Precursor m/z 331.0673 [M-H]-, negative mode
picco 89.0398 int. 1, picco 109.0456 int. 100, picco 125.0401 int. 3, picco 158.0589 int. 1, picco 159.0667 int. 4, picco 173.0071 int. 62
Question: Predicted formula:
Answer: C15H13FN4O2S
Question: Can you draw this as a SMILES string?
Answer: Cc1ccc(F)cc1S(=O)(=O)Nc1cc(-c2cccnc2)n[nH]1
Question: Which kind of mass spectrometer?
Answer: Bruker timsTOF Pro 2
Question: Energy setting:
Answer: 40 eV
Question: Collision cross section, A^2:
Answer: 173.6
